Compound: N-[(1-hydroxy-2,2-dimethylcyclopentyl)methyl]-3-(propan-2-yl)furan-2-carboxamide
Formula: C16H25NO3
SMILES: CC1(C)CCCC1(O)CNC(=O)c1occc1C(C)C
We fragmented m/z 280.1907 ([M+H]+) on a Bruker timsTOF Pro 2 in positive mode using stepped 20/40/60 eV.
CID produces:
137.0600/100.0 166.0865/30.0 109.0288/12.7 91.0547/11.3 262.1803/11.2 109.0652/8.0 79.0545/6.9 81.0704/6.7 77.0391/4.4 119.0494/3.9
CCS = 170.3
